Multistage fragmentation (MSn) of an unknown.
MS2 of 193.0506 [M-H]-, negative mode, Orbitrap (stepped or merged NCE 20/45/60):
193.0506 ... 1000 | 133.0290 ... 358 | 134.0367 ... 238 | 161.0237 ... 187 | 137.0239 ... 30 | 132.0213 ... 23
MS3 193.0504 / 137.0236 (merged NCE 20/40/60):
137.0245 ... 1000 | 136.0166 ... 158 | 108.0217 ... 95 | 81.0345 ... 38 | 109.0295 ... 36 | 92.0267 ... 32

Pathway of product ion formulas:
C10H9O4-, minus C3H4O gives C7H5O3-
1. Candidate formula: C10H10O4
2. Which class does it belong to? Phenylpropanoids and polyketides > Cinnamic acids and derivatives
3. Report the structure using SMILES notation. COC(=O)C=Cc1ccc(O)c(O)c1
4. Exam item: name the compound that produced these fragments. Methyl caffeate
